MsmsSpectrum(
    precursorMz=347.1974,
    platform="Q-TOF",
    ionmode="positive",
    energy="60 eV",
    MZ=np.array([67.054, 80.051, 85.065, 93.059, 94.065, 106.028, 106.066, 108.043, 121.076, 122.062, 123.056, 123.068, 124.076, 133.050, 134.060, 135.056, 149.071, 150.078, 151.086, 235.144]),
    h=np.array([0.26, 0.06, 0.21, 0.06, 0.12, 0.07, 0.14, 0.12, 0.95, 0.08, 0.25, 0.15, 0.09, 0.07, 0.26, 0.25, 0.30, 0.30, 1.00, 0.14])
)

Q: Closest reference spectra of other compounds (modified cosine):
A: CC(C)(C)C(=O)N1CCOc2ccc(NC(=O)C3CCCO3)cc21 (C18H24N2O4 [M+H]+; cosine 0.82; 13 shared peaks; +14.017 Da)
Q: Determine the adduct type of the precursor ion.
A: [M+H]+
Q: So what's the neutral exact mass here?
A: 346.1893
Q: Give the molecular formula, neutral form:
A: C19H26N2O4
Q: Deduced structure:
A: CC(C)(C)C(=O)N1CCOc2ccc(NC(=O)C3CCOCC3)cc21
Q: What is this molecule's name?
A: N-[4-(2,2-dimethylpropanoyl)-3,4-dihydro-2H-1,4-benzoxazin-6-yl]oxane-4-carboxamide
